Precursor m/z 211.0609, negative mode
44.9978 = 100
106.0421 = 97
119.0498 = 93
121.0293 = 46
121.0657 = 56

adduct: [M+HCOO]-
formula: C9H10O3
fragments: 119.0498 C8H7O-, 106.0421 C7H6O-, 44.9978 CHO2-
class: Phenylpropanoids and polyketides > Phenylpropanoic acids
groups: carboxylic acid, phenol, benzene ring
smiles: O=C(O)CCc1cccc(O)c1
instrument: Orbitrap ID-X
collision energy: NCE 60
